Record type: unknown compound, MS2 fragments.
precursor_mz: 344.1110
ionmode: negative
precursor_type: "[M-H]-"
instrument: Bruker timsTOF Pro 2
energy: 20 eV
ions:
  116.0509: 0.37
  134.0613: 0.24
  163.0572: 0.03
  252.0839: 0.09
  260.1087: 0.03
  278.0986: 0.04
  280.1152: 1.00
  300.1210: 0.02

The [M-H]- assignment implies a neutral mass of 344.1110 + 1.0073 = 345.1183 Da.
Got 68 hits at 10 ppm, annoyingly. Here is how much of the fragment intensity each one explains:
C14H23N3O3S2 +0.6 ppm, 100%
C14H15N7O4 -0.8 ppm, 100%
C19H17F2NO3 +1.8 ppm, 100%
C19H17F2NO3 and C14H15N7O4 tie on the fragments. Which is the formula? C19H17F2NO3 (+1.8 ppm, RDBE 11).
Annotated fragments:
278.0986 C18H13FNO-, loss of CH3FO2
134.0613 C8H8NO-, loss of C11H8F2O2
116.0509 C8H6N-, loss of C11H10F2O3
Structure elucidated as O=C(O)Cc1cccc(C(=O)NC2(c3c(F)cccc3F)CCC2)c1; its formula is C19H17F2NO3.
